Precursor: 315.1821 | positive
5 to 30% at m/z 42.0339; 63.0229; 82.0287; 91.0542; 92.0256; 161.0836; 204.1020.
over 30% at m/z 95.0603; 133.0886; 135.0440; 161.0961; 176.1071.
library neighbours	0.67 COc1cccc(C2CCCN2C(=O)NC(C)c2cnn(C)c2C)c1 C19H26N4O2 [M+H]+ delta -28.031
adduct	[M+H]+
neutral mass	314.1743
formula	C17H22N4O2
rdbe	9
groups	methoxy; urea; benzene ring; pyrrolidine; pyrazole
smiles	Cn1cc(CNC(=O)N2CCCC2c2cccc(OC)c2)cn1
instrument	Orbitrap ID-X, MSn scans merged into one pseudo-MS2
collision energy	stepped or merged NCE 20/30/40/60
